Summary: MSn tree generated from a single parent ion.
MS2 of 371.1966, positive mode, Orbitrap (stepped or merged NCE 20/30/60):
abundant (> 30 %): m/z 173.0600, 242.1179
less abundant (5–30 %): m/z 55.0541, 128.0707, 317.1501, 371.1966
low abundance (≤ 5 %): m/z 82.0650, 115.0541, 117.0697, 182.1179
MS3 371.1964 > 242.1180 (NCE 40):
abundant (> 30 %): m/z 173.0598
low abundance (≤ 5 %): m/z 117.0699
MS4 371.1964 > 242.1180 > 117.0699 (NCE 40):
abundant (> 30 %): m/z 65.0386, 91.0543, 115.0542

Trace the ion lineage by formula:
C21H27N2O4+ -(C6H11NO2)-> C15H16NO2+ -(C6H7NO2)-> C9H9+
- Ion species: [M+H]+
- Write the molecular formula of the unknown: C21H26N2O4
- Identify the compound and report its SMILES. c1(C(=O)NC2CC(N(CC(=O)O)CC3CC3)C2)coc2cc(C)c(C)cc12
